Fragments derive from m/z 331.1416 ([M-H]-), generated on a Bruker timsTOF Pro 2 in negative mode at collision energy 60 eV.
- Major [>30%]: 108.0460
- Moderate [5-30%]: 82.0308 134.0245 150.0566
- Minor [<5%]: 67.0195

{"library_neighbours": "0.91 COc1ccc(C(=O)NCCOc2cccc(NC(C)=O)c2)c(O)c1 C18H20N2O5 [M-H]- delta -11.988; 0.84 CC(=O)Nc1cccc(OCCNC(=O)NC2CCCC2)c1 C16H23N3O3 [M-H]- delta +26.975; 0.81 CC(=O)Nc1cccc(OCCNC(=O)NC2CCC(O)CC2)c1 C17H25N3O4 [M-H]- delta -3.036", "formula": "C16H20N4O4", "precursor_ion": "C16H19N4O4-", "smiles": "CC(=O)Nc1cccc(OCCNC(=O)NCc2cc(C)on2)c1"}
